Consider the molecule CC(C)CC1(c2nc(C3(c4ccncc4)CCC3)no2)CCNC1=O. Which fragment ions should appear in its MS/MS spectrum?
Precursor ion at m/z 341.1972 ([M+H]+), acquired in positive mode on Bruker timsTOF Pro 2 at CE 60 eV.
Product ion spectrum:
98.061[31] | 104.050[24] | 117.058[30] | 130.066[24] | 131.061[100] | 146.072[45] | 147.056[44]
